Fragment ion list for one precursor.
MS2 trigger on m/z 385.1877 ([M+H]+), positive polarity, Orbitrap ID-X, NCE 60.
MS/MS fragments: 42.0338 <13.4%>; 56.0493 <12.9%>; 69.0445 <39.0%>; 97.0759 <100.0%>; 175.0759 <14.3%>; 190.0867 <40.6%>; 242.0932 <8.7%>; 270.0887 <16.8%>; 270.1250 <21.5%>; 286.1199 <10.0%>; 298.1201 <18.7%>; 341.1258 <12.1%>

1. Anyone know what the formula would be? C20H24N4O4
2. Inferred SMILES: CCn1c(=O)c2c(nc(C=Cc3ccc(OC)c(OC)c3)n2C)n(CC)c1=O
3. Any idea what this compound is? Istradefylline
